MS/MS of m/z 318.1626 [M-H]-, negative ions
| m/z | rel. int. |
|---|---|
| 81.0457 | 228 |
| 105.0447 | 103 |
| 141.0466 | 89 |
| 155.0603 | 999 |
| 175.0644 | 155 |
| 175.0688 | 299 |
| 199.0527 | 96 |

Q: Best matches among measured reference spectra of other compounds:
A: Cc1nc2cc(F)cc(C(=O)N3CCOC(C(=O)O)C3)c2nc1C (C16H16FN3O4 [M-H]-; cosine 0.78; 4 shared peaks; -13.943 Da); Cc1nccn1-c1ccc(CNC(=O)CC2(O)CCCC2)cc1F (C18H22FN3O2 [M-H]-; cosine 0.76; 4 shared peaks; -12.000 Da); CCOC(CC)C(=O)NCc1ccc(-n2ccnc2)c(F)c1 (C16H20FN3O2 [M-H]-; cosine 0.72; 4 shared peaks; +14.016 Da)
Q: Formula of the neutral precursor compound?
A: C17H22FN3O2
Q: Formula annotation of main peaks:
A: 175.0688 C10H8FN2-; 155.0603 C10H7N2-; 81.0457 C4H5N2-
Q: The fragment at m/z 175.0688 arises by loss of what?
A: C7H13NO2
Q: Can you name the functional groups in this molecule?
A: amide, benzene ring, imidazole, aryl fluoride
Q: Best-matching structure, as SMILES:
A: O=C(NCc1ccc(-n2ccnc2C)c(F)c1)C(CC)OCC
Q: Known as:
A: 2-ethoxy-N-{[3-fluoro-4-(2-methyl-1H-imidazol-1-yl)phenyl]methyl}butanamide
Q: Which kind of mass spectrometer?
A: Bruker timsTOF Pro 2
Q: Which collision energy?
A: 60 eV
Q: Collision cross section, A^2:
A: 182.8
